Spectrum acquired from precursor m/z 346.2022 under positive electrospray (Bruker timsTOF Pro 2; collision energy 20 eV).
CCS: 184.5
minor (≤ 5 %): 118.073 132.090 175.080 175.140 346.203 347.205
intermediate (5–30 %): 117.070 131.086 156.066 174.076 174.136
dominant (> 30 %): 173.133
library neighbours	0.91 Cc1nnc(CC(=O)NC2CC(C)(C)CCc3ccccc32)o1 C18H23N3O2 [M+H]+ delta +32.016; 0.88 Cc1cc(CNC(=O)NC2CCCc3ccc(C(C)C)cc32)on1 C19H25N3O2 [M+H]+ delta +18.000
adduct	[M+H]+
neutral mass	345.1940
formula	C20H27NO4
precursor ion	C20H28NO4+
smiles	CC1(C)CCc2ccccc2C(NC(=O)C2(C(=O)O)CCOCC2)C1
